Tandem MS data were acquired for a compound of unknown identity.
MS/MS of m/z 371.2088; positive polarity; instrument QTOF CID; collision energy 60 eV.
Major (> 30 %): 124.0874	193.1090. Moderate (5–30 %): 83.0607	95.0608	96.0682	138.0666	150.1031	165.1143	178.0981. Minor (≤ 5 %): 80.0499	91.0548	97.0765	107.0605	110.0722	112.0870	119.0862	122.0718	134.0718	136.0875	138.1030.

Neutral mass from [M+H]+: 371.2088 - 1.0073 = 370.2015 Da.
Taking C20H26N4O3 from the 53 candidates at 10 ppm (+2.8 ppm error, RDBE 10).
Assign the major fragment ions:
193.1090 C9H13N4O+, loss of C11H14O2
150.1031 C8H12N3+, loss of C12H15NO3
138.0666 C6H8N3O+, loss of C14H19NO2
124.0874 C6H10N3+, loss of C14H17NO3
95.0608 C5H7N2+, loss of C15H20N2O3
Cleaved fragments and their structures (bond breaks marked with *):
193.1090 *NC1CCN(c2cc(C)nn2C)C1=O
138.0666 *C(=O)N(*)c1cc(C)nn1C
124.0874 *CN(*)c1cc(C)nn1C
95.0608 *c1cc(C)nn1C
The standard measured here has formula C20H26N4O3 and structure Cc1cc(N2CCC(NC(=O)COc3cccc(C(C)C)c3)C2=O)n(C)n1.
